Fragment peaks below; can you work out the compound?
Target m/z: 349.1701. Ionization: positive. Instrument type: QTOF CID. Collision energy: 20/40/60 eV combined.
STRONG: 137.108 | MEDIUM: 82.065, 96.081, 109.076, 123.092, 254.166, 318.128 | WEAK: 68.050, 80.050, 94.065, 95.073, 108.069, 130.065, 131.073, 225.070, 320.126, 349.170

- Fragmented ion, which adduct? [M+H]+
- Assign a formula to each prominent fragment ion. 318.128 C16H20N3O2S+; 254.166 C16H20N3+; 225.070 C10H13N2O2S+; 137.108 C8H13N2+; 131.073 C9H9N+; 123.092 C7H11N2+; 109.076 C6H9N2+; 108.069 C6H8N2+
- Which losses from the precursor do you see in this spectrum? CH5N (methylamine) to 318.128
- Which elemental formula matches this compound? C17H24N4O2S
- Inferred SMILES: CCn1nc(C)c(CN2CCc3cc(S(=O)(=O)NC)ccc32)c1C
